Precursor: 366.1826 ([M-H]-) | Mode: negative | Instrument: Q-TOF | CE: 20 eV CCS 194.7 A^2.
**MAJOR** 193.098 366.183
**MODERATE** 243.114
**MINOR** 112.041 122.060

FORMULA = C21H25N3O3
SMILES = COc1cccc(NC(=O)CN(C)C(=O)CN2CCc3ccccc3C2)c1
NAME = N-(3-methoxyphenyl)-2-[N-methyl-2-(1,2,3,4-tetrahydroisoquinolin-2-yl)acetamido]acetamide
